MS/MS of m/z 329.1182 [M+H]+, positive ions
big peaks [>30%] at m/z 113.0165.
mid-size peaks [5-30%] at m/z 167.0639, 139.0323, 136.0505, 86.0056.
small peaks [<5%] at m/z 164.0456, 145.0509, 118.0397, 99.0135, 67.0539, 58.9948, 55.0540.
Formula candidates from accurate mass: C12H25O6PS (-0.1 ppm), C15H16N6OS (+0.9 ppm), C14H26ClFOS2 (+3.5 ppm), C16H18F2O5 (-4.0 ppm), C9H19Cl2FN8 (+4.7 ppm); 35 CHNOPSFCl formulas within 5 ppm
Determine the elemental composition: C15H16N6OS
Formula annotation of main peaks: 139.0323 C6H7N2S+; 113.0165 C4H5N2S+; 86.0056 C3H4NS+
Translate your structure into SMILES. O=C(NC1CCN(c2nccs2)CC1)c1ccc2[nH]cnc2n1
MS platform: Orbitrap ID-X
Collision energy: 60% (normalized)
